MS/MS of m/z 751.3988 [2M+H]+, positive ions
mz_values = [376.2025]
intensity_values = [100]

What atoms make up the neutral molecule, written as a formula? C23H25N3O2. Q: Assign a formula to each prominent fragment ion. 376.2025 C23H26N3O2+. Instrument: Bruker timsTOF Pro 2. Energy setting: 20 eV. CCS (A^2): 276.7.
